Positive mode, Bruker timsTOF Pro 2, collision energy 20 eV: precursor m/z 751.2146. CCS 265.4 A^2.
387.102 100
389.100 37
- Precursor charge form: [2M+Na]+
- Exact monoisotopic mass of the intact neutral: 364.1125
- Proposed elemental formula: C17H21ClN4OS
